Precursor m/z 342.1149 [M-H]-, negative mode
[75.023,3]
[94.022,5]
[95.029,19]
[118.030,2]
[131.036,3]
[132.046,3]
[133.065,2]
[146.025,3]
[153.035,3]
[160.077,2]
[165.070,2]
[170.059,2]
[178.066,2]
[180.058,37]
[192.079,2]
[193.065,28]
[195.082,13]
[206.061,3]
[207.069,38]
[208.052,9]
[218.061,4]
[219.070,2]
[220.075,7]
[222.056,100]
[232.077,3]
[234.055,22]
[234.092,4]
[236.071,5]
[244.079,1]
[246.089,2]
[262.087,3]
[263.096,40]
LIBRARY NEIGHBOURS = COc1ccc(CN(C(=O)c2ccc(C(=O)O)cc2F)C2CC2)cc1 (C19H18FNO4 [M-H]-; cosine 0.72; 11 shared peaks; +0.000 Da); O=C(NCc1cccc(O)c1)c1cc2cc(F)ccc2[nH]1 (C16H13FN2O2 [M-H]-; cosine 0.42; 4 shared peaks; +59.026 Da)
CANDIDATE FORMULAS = C19H18FNO4 (+0.6 ppm), C14H27ClFNOS2 (+4.4 ppm), C15H14FN7O2 (+8.4 ppm); 65 CHNOPSFCl formulas within 10 ppm
FORMULA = C19H18FNO4
SMILES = COc1ccccc1CN(C(=O)c1ccc(C(=O)O)cc1F)C1CC1
NAME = 4-{cyclopropyl[(2-methoxyphenyl)methyl]carbamoyl}-3-fluorobenzoic acid
INSTRUMENT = Bruker timsTOF Pro 2
COLLISION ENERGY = 40 eV
CCS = 208.6
